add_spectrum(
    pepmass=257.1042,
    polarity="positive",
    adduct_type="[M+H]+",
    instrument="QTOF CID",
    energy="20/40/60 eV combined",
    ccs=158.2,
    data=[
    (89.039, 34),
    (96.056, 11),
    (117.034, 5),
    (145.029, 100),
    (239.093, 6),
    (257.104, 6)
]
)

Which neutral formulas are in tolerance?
C10H13FN4O3 (-1.0 ppm), C13H12N4O2 (+3.5 ppm), C9H20O6S (-4.4 ppm); 19 CHNOPSFCl formulas within 10 ppm
Formula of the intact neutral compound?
C13H12N4O2
Peak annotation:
239.093 C13H11N4O+; 145.029 C9H5O2+; 117.034 C8H5O+; 96.056 C4H6N3+; 89.039 C7H5+
Detected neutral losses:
H2O (water) to 239.093
What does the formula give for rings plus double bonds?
10
In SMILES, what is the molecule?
Cn1cnc(CNC(=O)c2coc3ccccc23)n1
Chemical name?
N-[(1-methyl-1H-1,2,4-triazol-3-yl)methyl]-1-benzofuran-3-carboxamide
